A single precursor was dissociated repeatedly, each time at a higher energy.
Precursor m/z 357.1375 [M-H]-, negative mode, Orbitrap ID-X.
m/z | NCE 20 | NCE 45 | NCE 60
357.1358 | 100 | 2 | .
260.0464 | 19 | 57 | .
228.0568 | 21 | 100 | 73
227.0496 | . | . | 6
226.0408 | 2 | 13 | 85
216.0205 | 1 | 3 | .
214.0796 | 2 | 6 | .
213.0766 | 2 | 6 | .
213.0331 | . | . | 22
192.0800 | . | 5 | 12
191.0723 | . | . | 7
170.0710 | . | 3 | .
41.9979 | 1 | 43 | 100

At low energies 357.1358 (C20H22ClN2O2-) dominates the spectrum; 41.9979 (CNO-) does so at high energies.
FORMULA: C20H23ClN2O2
SMILES: CC(C(=O)NC(CO)C(C)C)c1ccc2c(c1)[nH]c1ccc(Cl)cc12
